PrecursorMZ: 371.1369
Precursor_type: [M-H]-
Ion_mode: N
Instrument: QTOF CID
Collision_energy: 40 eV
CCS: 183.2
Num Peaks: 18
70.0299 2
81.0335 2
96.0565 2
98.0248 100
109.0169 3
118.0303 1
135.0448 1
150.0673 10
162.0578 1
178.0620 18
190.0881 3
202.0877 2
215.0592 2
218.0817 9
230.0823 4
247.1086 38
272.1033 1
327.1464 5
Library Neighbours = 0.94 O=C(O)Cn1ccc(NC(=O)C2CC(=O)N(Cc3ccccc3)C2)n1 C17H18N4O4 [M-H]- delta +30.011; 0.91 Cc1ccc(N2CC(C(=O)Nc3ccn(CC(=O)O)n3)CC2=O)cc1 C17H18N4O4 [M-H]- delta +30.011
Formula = C18H20N4O5
Precursor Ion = C18H19N4O5-
Fragments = 247.1086 C13H15N2O3-, 178.0620 C8H8N3O2-, 98.0248 C4H4NO2-
Groups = carboxylic acid, amide, lactam, methoxy, benzene ring, pyrazole
Smiles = COc1ccc(CN2CC(C(=O)Nc3ccn(CC(=O)O)n3)CC2=O)cc1
